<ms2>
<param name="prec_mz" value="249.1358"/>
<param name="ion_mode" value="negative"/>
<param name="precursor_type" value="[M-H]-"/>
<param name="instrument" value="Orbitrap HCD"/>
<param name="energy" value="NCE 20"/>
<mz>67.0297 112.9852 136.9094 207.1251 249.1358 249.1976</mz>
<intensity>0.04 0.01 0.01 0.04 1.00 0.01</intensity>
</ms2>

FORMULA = C12H18N4O2
FRAGMENTS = 207.1251 C10H15N4O-; 67.0297 C3H3N2-
NEUTRAL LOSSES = C2H2O (ketene) to 207.1251
SMILES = CC(=O)N1CCC(NC(=O)c2cnc[nH]2)C(C)C1
